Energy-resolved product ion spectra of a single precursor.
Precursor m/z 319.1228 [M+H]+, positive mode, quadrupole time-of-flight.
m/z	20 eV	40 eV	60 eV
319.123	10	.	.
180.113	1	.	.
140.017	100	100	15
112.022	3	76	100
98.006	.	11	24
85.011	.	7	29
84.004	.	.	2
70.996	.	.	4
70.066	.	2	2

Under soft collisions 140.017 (C6H6NOS+) leads; under hard collisions 112.022 (C5H6NS+) leads.
- Proposed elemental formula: C15H18N4O2S
- Any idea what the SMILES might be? O=C(CCc1cscn1)N1CCCC1c1noc(C2CC2)n1
